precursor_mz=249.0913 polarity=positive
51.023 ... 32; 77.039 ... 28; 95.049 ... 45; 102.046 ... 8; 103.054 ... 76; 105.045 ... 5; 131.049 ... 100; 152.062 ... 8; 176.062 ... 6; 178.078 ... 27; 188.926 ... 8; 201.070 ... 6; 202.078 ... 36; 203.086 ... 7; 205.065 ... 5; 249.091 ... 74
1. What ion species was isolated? [M+H-H2O]+
2. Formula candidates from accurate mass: C17H14O3 (+1.1 ppm), C10H14N6OS (-1.5 ppm), C12H17F3OS (-2.4 ppm), C11H20Cl2N2O (-2.6 ppm); 15 CHNOPSFCl formulas within 5 ppm
3. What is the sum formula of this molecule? C17H14O3
4. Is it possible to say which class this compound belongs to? Cinnamic acids and derivatives / Hydroxycinnamic acids and derivatives
5. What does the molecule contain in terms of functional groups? ketone; phenol; benzene ring
6. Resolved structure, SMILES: O=C(C=Cc1ccccc1O)C=Cc1ccccc1O
7. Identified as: 2-HBA
8. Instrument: Orbitrap ID-X, MSn scans merged into one pseudo-MS2
9. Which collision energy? merged NCE 20/40/60
